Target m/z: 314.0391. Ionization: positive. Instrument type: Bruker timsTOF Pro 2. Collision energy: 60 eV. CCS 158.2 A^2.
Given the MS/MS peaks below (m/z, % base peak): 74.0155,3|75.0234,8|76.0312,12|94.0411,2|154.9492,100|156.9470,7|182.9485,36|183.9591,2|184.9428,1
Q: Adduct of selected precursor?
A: [M+H]+
Q: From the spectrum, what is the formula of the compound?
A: C13H16BrNO3
Q: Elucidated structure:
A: COC1CN(C(=O)c2ccccc2Br)CC1OC
